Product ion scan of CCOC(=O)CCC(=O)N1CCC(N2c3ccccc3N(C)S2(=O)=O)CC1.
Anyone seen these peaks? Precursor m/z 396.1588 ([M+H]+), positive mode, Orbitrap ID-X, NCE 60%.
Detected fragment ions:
over 30%: m/z 159.091 [C10H11N2+],119.060 [C7H7N2+],101.023 [C4H5O3+]
5 to 30%: m/z 187.123 [C12H15N2+],172.099 [C11H12N2+],170.096 [C12H12N+],156.080 [C11H10N+],147.091 [C9H11N2+],133.076 [C8H9N2+],120.068 [C7H8N2+],73.028 [C3H5O2+],55.018 [C3H3O+]
